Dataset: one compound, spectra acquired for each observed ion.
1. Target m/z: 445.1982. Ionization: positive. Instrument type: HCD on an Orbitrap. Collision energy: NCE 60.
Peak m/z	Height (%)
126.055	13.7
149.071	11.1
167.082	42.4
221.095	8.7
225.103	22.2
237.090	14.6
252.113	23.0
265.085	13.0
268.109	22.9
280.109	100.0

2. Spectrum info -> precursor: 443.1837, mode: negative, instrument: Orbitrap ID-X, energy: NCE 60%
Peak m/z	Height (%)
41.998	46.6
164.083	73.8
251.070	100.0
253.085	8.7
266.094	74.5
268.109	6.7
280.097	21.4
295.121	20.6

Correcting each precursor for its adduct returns 444.1909 from 445.1982 as [M+H]+; 444.1910 from 443.1837 as [M-H]-.
1. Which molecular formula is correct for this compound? C24H24N6O3
2. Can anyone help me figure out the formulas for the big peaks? from the [M+H]+ precursor, 280.109 C16H14N3O2+; 268.109 C15H14N3O2+; 252.113 C15H14N3O+; 149.071 C8H9N2O+
3. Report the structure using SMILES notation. COc1ccc(-c2cc3nc4c(c(=O)n3[nH]2)CN(C(=O)c2n[nH]c3c2CCCC3)CC4)cc1
